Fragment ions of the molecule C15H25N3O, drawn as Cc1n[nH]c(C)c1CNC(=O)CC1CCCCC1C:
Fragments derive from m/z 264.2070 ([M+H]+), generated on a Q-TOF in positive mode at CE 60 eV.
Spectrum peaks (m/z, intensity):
S [> 30 %]: 109.077. M [5–30 %]: 68.050; 82.066; 97.077. W [≤ 5 %]: 80.051.
CCS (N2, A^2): 172.9
